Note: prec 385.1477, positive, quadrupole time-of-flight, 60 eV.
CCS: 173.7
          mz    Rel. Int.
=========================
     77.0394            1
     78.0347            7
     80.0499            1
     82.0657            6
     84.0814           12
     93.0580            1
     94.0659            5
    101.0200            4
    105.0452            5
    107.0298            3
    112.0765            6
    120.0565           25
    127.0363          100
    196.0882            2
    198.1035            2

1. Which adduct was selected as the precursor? [M+H]+
2. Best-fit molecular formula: C20H18F2N4O2
3. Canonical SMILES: c1c(F)ccc(F)c1CC(=O)N1CCC(c2nc(-c3ccccn3)no2)CC1
4. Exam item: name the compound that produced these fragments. 2-(2,5-difluorophenyl)-1-{4-[3-(pyridin-2-yl)-1,2,4-oxadiazol-5-yl]piperidin-1-yl}ethan-1-one
